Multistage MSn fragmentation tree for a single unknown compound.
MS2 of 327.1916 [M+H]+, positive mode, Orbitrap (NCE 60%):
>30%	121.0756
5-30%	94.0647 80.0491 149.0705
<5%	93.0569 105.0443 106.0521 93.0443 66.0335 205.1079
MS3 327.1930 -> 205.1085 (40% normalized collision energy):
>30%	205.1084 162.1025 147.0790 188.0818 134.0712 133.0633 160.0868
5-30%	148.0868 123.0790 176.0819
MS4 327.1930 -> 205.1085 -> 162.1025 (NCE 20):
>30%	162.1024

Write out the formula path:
C17H23N6O+ -(C7H10N2)-> C10H13N4O+ -(CHNO)-> C9H12N3+
FORMULA: C17H22N6O
NAME: 4-[1-(5-cyclopropyl-1-methyl-1H-pyrazole-4-carbonyl)piperidin-3-yl]pyrimidin-2-amine
SMILES: Cn1ncc(C(=O)N2CCCC(c3ccnc(N)n3)C2)c1C1CC1
